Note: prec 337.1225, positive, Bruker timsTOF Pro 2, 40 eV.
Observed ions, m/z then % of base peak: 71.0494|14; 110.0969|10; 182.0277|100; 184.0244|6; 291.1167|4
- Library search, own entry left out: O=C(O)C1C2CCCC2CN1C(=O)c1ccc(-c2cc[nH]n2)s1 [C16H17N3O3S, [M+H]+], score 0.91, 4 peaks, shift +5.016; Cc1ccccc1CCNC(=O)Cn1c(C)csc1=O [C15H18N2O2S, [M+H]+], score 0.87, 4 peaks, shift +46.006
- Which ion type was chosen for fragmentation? [M+H]+
- Formula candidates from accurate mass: C16H20N2O4S (+2.5 ppm), C14H17FN6OS (-4.9 ppm), C14H23ClFN2O2P (-5.2 ppm), C16H17FN2O5 (+9.1 ppm); 79 CHNOPSFCl formulas within 10 ppm
- What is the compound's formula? C16H20N2O4S
- Precursor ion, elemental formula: C16H21N2O4S+
- Major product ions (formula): 291.1167 C15H19N2O2S+, 182.0277 C8H8NO2S+, 110.0969 C7H12N+, 71.0494 C4H7O+
- In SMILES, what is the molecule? O=C(O)C1C2CCCC2CN1C(=O)c1csc(C2CCCO2)n1
